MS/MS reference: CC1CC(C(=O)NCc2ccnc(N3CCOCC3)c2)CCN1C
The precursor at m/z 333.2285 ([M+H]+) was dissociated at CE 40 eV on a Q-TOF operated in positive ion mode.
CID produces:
Big peaks (over 30%): 140.107 [C8H14NO+] | Mid-size peaks (5 to 30%): 83.086 [C6H11+]; 112.112 [C7H14N+]; 177.103 [C10H13N2O+]; 302.187 [C17H24N3O2+] | Small peaks (up to 5%): 98.061 [C5H8NO+]; 134.085 [C8H10N2+]; 148.101 [C9H12N2+]; 333.229 [C18H29N4O2+]
